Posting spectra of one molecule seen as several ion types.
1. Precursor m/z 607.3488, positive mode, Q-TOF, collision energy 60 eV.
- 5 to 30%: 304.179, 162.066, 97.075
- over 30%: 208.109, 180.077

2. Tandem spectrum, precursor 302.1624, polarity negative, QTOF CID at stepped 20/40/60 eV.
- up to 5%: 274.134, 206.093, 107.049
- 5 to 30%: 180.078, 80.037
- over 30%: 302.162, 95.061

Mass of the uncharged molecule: 303.1708 from 607.3488 as [2M+H]+, 303.1697 from 302.1624 as [M-H]-.
1. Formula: C15H21N5O2
2. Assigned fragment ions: from the [M-H]- precursor, 206.093 C10H12N3O2-; 180.078 C8H10N3O2-; 95.061 C5H7N2-; 80.037 C4H4N2-
3. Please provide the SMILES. CCOC(=O)c1cnc(NCCn2ccnc2CC)nc1C
